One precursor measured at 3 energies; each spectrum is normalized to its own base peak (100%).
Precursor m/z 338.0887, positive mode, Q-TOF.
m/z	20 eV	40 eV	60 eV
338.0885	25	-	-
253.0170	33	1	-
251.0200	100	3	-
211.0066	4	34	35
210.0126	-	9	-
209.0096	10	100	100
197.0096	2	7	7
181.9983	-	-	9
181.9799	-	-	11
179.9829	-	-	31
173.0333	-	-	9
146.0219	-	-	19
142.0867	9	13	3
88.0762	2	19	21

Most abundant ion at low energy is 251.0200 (C9H7ClF3N2O+); at high energy it is 209.0096 (C7H5ClF3N2+).
Adduct: [M+H]+. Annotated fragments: 251.0200 C9H7ClF3N2O+, 209.0096 C7H5ClF3N2+, 179.9829 C6H2ClF3N+, 146.0219 C6H3F3N+, 142.0867 C7H12NO2+, 88.0762 C4H10NO+. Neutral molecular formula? C13H15ClF3N3O2. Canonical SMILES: O=C(CCNc1ncc(C(F)(F)F)cc1Cl)N1CCOCC1.
